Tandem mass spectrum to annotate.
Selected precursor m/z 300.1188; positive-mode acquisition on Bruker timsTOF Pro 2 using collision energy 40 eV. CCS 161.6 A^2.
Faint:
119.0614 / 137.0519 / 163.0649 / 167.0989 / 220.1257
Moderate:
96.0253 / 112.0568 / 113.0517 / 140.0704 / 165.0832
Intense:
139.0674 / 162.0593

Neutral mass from [M+H]+: 300.1188 - 1.0073 = 299.1115 Da.
Formula: C13H18FN3O2S, +3.8 ppm, RDBE 6 (one of 35 candidates at 10 ppm).
Fragment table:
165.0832 C9H10FN2+, loss of C4H9NO2S
162.0593 C6H12NO2S+, loss of C7H7FN2
139.0674 C7H8FN2+, loss of C6H11NO2S
137.0519 C7H6FN2+, loss of C6H13NO2S
113.0517 C5H6FN2+, loss of C8H13NO2S
96.0253 C5H3FN+, loss of C8H16N2O2S
What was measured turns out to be O=S1(=O)CCC(N2CCN(c3ncccc3F)CC2)C1, i.e. C13H18FN3O2S.
